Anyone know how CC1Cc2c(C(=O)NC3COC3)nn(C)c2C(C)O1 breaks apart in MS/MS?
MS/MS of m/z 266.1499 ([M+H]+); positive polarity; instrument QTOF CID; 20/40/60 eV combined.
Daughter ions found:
# m/z	intensidad	asignación
80.0500	2
120.0577	4	C6H6N3+
122.0721	2	C6H8N3+
148.0878	33	C8H10N3+
149.0728	35	C8H9N2O+
192.1138	46	C10H14N3O+
193.0997	34	C10H13N2O2+
222.1244	3	C11H16N3O2+
266.1506	100	C13H20N3O3+
Collision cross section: 162.3
